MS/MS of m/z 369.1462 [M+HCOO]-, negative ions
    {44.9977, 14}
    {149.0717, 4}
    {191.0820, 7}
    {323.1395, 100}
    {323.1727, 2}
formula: C19H20N2O3
smiles: CNC(=O)c1cccc(NC(=O)CC2OCCc3ccccc32)c1
instrument: Orbitrap ID-X
collision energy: NCE 15%
